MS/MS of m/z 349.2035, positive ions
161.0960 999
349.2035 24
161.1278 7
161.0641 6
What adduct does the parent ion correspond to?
[M+H]+
Possible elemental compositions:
C9H27F2N8O2P (-0.1 ppm), C21H24N4O (+3.5 ppm), C13H25F5N4O (+3.9 ppm), C16H30FN2O3P (-4.5 ppm), C21H32S2 (+4.8 ppm); 18 CHNOPSFCl formulas within 5 ppm
What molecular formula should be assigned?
C21H24N4O
Identify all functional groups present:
benzene ring
Structure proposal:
Cc1ccc(-c2nc(N)n(C(=O)c3ccc(C(C)(C)C)cc3)n2)cc1C
Which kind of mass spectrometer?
Orbitrap ID-X
CE:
NCE 30
